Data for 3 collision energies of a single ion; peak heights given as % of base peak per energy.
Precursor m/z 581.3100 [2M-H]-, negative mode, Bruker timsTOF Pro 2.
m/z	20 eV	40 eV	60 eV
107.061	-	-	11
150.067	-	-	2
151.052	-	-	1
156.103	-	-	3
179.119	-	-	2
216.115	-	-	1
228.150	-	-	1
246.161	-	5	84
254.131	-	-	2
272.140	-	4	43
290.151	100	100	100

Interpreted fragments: 290.151 C15H20N3O3-, 272.140 C15H18N3O2-, 246.161 C14H20N3O-, 107.061 C6H7N2-
Q: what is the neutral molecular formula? C15H21N3O3
Which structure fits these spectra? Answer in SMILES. O=C(O)CCC1CCCN(C(=O)c2cc(C3CC3)[nH]n2)C1
